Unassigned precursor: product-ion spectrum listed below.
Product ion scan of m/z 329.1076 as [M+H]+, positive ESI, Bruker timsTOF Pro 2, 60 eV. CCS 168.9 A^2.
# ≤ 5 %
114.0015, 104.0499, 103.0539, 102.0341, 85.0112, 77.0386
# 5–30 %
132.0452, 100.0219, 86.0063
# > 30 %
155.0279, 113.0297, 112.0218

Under [M+H]+, neutral M equals 329.1076 - 1.0073 = 328.1003 Da.
Mass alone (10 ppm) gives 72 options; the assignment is C16H16N4O2S, error +2.8 ppm, RDBE 11.
Assigned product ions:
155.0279 C6H7N2OS+, loss of C10H10N2O
132.0452 C8H6NO+, loss of C8H11N3OS
113.0297 C5H7NS+, loss of C11H10N3O2
112.0218 C5H6NS+, loss of C11H11N3O2
100.0219 C4H6NS+, loss of C12H11N3O2
86.0063 C3H4NS+, loss of C13H13N3O2
77.0386 C6H5+, loss of C10H12N4O2S; phenyl
The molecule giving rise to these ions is c1nc(C)c(CNC(=O)N2CC(Oc3ccc(C#N)cc3)C2)s1 (C16H16N4O2S).
